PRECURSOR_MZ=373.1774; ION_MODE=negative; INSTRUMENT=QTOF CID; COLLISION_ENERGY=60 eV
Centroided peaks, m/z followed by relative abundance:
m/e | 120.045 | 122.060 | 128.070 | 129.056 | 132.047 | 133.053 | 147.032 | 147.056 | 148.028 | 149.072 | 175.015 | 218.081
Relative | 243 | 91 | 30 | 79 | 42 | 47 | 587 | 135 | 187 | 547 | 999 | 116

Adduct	[M-H]-
Neutral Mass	374.1842
Formula	C20H26N2O5
Rdbe	9
Smiles	O=C(Nc1cccc2c1OCCN2C(=O)C1CCOCC1)C1CCOCC1
